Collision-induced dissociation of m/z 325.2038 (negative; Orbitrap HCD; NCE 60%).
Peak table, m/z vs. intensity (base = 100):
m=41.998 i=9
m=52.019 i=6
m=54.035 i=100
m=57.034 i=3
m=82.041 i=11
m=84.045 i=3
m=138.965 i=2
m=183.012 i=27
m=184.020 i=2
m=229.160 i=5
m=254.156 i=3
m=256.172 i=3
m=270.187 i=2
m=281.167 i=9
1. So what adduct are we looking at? [M-H]-
2. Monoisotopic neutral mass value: 326.2107
3. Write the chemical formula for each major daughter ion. 229.160 C16H21O-, 82.041 C3H4N3-, 41.998 CNO-
4. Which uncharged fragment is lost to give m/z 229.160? C3H4N4
5. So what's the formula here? C19H26N4O
6. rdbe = 9
7. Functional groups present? amide, benzene ring
8. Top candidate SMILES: Cn1nncc1CNC(=O)c1ccc2c(c1)C(C)(C)CCC2(C)C
